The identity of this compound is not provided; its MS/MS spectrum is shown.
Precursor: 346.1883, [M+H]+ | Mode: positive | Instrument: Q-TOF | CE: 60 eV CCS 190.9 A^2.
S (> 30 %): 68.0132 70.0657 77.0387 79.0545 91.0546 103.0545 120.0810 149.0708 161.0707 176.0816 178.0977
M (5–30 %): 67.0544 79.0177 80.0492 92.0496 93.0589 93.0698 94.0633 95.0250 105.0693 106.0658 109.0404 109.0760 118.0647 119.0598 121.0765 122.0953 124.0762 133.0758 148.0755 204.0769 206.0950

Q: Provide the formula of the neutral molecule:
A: C17H23N5O3
Q: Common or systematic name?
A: 3-{1-[3-(butan-2-yl)-1,2-oxazole-5-carbonyl]piperidin-3-yl}-1H-pyrazole-5-carboxamide
Q: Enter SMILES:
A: CCC(C)c1cc(C(=O)N2CCCC(c3cc(C(N)=O)[nH]n3)C2)on1
